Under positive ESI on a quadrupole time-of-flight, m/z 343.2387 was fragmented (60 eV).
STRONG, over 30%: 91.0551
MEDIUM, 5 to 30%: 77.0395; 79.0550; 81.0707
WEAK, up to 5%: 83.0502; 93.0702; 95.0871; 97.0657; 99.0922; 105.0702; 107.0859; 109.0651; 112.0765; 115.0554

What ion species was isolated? [M+H]+
Interpreted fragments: 91.0551 C7H7+; 79.0550 C6H7+; 77.0395 C6H5+
Give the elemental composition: C21H30N2O2
Double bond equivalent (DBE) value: 8
Give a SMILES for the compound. C1COCCC1C1CC1C(=O)N1CCCN(Cc2ccccc2)CC1
